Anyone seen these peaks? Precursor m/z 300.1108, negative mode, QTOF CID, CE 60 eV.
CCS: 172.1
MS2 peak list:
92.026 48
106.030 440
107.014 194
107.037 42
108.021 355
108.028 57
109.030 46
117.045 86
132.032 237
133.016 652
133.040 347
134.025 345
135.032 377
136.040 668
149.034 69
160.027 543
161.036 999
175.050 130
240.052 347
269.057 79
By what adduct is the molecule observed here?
[M-H]-
Formulas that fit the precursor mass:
C8H21Cl2N7O (-1.3 ppm), C11H16FN5O4 (-1.8 ppm), C14H15N5O3 (+1.9 ppm), C12H12FN9 (-6.3 ppm); 32 CHNOPSFCl formulas within 10 ppm
Molecular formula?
C14H15N5O3
Which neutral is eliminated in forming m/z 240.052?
C3H8O
Structure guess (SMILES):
COc1ccc(CNc2nc(=O)c3cn[nH]c3[nH]2)cc1OC
